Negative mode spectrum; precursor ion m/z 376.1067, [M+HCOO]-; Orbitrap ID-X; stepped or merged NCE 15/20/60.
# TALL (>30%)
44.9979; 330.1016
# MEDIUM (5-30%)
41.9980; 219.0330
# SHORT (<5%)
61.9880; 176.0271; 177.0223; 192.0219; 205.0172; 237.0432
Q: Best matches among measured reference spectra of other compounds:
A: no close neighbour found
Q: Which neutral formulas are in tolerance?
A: C12H23F2NO3S2 (-0.7 ppm), C17H18ClN3O2 (-0.8 ppm), C10H17F4N5OS (-1.5 ppm), C9H15FN9O2P (+4.4 ppm), C11H22FNO7S (-4.8 ppm); 25 CHNOPSFCl formulas within 5 ppm
Q: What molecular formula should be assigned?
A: C17H18ClN3O2
Q: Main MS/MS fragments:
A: 330.1016 C17H17ClN3O2-, 219.0330 C11H8ClN2O-, 41.9980 CNO-
Q: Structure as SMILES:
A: O=C(Cn1cnc(-c2ccc(Cl)cc2)cc1=O)NC1CCCC1
